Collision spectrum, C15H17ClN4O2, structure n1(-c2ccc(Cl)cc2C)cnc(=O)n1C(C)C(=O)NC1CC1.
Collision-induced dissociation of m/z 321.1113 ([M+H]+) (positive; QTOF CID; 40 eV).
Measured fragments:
210.0435 ... 100% (C9H9ClN3O+)
236.0593 ... 41% (C11H11ClN3O+)
167.0377 ... 28%
84.0816 ... 15% (C5H10N+)
132.0687 ... 11%
131.0609 ... 6%
152.0269 ... 5%
140.0265 ... 4%
